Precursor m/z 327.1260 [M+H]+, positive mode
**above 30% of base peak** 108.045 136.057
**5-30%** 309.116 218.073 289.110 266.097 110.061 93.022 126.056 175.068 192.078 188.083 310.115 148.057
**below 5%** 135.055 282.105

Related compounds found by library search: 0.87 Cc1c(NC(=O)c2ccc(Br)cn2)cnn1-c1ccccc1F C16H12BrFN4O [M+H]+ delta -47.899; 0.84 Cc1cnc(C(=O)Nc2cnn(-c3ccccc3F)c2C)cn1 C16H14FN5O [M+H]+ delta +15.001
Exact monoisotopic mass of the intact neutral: 326.1179
Which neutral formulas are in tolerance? C12H18F4N4S (-0.3 ppm), C17H15FN4O2 (+2.5 ppm), C14H19ClF4N2 (+4.4 ppm), C12H13F3N8 (-8.6 ppm); 55 CHNOPSFCl formulas within 10 ppm
What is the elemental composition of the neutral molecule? C17H15FN4O2
Formula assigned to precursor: C17H16FN4O2+
Can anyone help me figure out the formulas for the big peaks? 309.116 C17H14FN4O+, 218.073 C11H9FN3O+, 175.068 C10H8FN2+
How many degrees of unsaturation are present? 12
Q: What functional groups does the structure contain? amide; methoxy; benzene ring; pyridine; pyrazole; aryl fluoride
2D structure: COc1ccnc(C(=O)Nc2cnn(-c3ccccc3F)c2C)c1
Instrument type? Bruker timsTOF Pro 2
Energy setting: 40 eV
Collision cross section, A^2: 178.6
